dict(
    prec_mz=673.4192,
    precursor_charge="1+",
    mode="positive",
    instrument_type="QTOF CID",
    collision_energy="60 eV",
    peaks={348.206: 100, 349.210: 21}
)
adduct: [2M+Na]+
neutral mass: 325.2154
formula: C20H27N3O
precursor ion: C40H54N6NaO2+
fragments: 348.206 C20H27N3NaO+
rdbe: 9
